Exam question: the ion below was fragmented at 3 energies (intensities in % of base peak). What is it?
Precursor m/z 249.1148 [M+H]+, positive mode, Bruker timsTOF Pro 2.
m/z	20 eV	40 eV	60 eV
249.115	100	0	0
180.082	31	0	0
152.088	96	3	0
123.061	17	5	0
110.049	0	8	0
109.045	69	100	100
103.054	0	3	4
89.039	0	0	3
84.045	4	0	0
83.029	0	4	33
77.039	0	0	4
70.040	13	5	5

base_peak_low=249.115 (C12H14FN4O+); base_peak_high=109.045 (C7H6F+)
Major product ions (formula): 180.082 C10H11FNO+; 152.088 C9H11FN+; 109.045 C7H6F+; 70.040 C2H4N3+
Composition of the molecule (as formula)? C12H13FN4O
What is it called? N-[(2-fluorophenyl)methyl]-2-(1H-1,2,4-triazol-1-yl)propanamide
Enter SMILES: O=C(NCc1ccccc1F)C(C)n1cncn1
